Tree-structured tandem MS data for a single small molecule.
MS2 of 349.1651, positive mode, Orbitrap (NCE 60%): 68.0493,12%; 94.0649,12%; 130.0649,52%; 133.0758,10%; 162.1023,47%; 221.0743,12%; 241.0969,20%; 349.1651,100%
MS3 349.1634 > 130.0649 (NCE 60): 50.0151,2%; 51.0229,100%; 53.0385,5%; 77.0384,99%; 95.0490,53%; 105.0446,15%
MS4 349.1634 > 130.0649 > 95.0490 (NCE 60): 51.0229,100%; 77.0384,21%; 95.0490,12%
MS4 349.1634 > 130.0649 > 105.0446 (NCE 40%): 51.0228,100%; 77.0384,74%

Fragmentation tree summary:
C20H21N4O2+ -(C11H13N3O2)-> C9H8N+
adduct: [M+H]+
formula: C20H20N4O2
smiles: Cc1cc(N2CC3C(=O)N(c4ccccc4)C(=O)C3C2)nc(C2CC2)n1
